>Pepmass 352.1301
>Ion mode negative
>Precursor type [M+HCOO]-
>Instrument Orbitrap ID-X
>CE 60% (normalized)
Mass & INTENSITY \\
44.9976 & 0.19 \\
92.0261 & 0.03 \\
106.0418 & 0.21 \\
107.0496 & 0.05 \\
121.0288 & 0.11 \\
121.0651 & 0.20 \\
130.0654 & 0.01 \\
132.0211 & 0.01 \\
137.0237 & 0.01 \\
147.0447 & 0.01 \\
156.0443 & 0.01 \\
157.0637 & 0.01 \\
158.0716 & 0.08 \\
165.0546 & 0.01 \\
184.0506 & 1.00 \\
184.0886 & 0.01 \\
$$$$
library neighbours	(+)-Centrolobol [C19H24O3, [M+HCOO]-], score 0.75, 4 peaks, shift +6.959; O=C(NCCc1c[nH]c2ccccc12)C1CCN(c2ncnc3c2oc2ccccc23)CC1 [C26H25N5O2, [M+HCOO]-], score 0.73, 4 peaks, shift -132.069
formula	C18H17N3O2
fragments	107.0496 C7H7O-
groups	amide, methoxy, benzene ring, pyrazole
smiles	COc1cccc(CC(=O)Nc2ccc(-c3ccn[nH]3)cc2)c1
name	2-(3-methoxyphenyl)-N-[4-(1H-pyrazol-3-yl)phenyl]acetamide
